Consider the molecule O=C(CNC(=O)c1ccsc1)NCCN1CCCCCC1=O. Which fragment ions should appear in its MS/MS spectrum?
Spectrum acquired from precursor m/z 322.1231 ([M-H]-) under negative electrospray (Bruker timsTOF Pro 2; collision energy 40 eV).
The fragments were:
82.9955 (497, C4H3S-), 112.0760 (999, C6H10NO-), 113.0065 (210, C5H5OS-), 113.0112 (140), 140.0168 (289, C6H6NOS-), 165.9976 (412, C7H4NO2S-), 210.1264 (116), 238.1183 (668, C11H16N3O3-)
